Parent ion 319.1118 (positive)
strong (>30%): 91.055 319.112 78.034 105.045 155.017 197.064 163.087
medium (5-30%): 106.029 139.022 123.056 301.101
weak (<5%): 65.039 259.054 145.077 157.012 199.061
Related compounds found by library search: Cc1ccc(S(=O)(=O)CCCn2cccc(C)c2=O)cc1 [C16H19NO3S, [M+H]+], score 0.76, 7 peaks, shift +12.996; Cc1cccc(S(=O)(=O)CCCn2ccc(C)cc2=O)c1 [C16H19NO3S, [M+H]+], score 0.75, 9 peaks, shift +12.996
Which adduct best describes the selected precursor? [M+H]+
Candidate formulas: C16H18N2O3S (+2.2 ppm), C10H23ClN2O5S (+9.1 ppm), C14H17F3N2OS (+9.9 ppm); 66 CHNOPSFCl formulas within 10 ppm
Formula: C16H18N2O3S
Identify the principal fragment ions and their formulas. 197.064 C10H13O2S+; 163.087 C9H11N2O+; 155.017 C7H7O2S+; 139.022 C7H7OS+; 106.029 C6H4NO+; 105.045 C6H5N2+; 91.055 C7H7+; 78.034 C5H4N+
rdbe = 9
Inferred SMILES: Cc1ccc(S(=O)(=O)CC(C)NC(=O)c2ccccn2)cc1
Proper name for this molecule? N-[1-(4-methylbenzenesulfonyl)propan-2-yl]pyridine-2-carboxamide
MS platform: Bruker timsTOF Pro 2
Which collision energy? 20/40/60 eV combined
Collision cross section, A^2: 174.2
